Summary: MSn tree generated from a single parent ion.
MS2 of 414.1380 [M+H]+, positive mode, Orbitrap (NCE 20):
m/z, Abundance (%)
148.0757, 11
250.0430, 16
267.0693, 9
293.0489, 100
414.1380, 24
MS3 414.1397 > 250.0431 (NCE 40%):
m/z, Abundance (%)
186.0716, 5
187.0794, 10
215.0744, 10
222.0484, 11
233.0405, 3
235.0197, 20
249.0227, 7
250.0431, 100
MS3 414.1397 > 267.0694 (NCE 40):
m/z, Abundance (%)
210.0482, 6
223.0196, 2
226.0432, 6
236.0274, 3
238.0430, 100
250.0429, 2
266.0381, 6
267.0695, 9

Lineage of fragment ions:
C22H22ClFN3O2+ -(C9H12N2O)-> C13H10ClFNO+
C22H22ClFN3O2+ -(C9H9NO)-> C13H13ClFN2O+
Q: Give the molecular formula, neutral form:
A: C22H21ClFN3O2
Q: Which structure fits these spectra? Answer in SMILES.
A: Cc1ccc(C)c(NC(=O)N2CCc3c(c(=O)c4ccc(Cl)c(F)c4n3C)C2)c1
